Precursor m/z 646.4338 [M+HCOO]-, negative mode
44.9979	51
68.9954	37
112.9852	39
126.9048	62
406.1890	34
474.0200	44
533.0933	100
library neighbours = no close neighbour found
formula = C36H59NO6
precursor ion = C37H60NO8-
smiles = C=C(C)C1CCC2(C(=O)OCC(N)(CO)CO)CCC3(C)C(CCC4C5(C)CCC(OC(C)=O)C(C)(C)C5CCC43C)C12
instrument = Orbitrap ID-X
collision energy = NCE 60%
